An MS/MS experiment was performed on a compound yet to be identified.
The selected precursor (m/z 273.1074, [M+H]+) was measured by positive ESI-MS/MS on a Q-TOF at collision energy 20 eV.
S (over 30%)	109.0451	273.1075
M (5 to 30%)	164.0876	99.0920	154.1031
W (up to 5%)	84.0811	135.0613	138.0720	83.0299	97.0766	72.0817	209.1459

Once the [M+H]+ adduct is accounted for, M = 273.1074 - 1.0073 = 272.1001 Da.
28 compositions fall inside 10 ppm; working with C12H17FN2O2S (+2.4 ppm; RDBE 5).
Key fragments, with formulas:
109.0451 C7H6F+, loss of C5H12N2O2S; fluorobenzyl
99.0920 C5H11N2+, loss of C7H7FO2S
84.0811 C5H10N+, loss of C7H8FNO2S
The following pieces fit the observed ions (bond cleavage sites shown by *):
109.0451 *Cc1cccc(F)c1
99.0920 *N1CC(N(C)C)C1
84.0811 *CC(C*)N(C)C
Answer: 1-[(3-fluorophenyl)methanesulfonyl]-N,N-dimethylazetidin-3-amine; C12H17FN2O2S; CN(C)C1CN(S(=O)(=O)Cc2cccc(F)c2)C1
